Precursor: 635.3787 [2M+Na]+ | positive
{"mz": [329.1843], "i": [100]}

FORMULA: C17H26N2O3
PRECURSOR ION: C34H52N4NaO6+
GROUPS: alcohol; urea; benzene ring
SMILES: O(CC)c1ccc(CNC(=O)NCC2CCCC2O)cc1C
INSTRUMENT: Bruker timsTOF Pro 2
COLLISION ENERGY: 40 eV
CCS: 251.3
